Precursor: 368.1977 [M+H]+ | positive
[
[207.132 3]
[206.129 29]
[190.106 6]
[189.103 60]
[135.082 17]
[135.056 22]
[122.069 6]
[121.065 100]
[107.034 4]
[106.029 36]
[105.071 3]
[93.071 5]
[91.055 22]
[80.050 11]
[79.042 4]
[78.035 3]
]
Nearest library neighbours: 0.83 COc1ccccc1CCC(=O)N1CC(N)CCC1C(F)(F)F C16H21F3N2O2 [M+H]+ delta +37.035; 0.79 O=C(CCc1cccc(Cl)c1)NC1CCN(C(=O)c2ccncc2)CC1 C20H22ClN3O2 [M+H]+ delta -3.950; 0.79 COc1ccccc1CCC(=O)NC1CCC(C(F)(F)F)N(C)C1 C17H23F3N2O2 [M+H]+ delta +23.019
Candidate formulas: C21H25N3O3 (+2.3 ppm), C21H28ClF2N (+7.1 ppm), C16H23F2N7O (-7.6 ppm); 46 CHNOPSFCl formulas within 10 ppm
Which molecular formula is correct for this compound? C21H25N3O3
Which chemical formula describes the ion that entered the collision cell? C21H26N3O3+
Assign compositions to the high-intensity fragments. 206.129 C11H16N3O+, 189.103 C11H13N2O+, 135.082 C9H11O+, 135.056 C7H7N2O+, 121.065 C8H9O+, 106.029 C6H4NO+, 91.055 C7H7+, 80.050 C5H6N+
Diagnostic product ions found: 91.055 = benzyl/tropylium
Connectivity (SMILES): c1cnccc1C(=O)N1CCC(NC(=O)CCc2ccccc2OC)CC1
MS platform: Bruker timsTOF Pro 2
Which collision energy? 40 eV
CCS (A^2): 192.3
